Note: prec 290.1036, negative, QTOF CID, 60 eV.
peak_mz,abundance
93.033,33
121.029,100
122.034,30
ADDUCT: [M-H]-
FORMULA: C15H17NO5
NAME: 2-{[2-(2,3-dihydro-1,4-benzodioxin-6-yl)ethyl]carbamoyl}cyclopropane-1-carboxylic acid
SMILES: O=C(O)C1CC1C(=O)NCCc1ccc2c(c1)OCCO2
